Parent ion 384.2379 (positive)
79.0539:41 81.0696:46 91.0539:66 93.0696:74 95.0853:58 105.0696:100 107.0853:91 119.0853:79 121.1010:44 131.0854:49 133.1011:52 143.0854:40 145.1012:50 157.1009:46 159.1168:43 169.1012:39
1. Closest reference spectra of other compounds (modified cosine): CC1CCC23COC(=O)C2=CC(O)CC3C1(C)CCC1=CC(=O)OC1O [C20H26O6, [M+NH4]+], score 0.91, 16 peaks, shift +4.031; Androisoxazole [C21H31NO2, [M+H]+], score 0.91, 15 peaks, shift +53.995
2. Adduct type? [M+NH4]+
3. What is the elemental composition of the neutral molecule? C20H30O6
4. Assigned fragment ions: 119.0853 C9H11+; 107.0853 C8H11+; 105.0696 C8H9+
5. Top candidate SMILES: CC1CCC2(C)C(CC(O)C(O)C23CO3)C1(C)CCC1=CC(O)OC1=O
6. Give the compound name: challenge-230
7. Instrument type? Orbitrap ID-X
8. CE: NCE 60%
